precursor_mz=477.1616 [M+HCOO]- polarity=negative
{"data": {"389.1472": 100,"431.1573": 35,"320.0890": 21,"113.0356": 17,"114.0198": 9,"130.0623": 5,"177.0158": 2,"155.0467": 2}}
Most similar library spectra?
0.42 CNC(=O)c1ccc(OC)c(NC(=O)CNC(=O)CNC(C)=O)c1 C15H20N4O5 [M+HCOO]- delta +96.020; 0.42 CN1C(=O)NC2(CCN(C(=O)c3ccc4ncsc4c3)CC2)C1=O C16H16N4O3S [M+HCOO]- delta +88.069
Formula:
C21H25FN4O3S
Count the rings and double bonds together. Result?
11
Functional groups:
amide, tertiary amine, benzene ring, piperazine, thiophene, aryl fluoride
Give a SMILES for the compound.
CC(=O)NCC(=O)NCC(=O)N1CCN(Cc2ccc(-c3ccccc3F)s2)CC1
Instrument:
Bruker timsTOF Pro 2
Which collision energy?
40 eV
CCS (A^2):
215.9
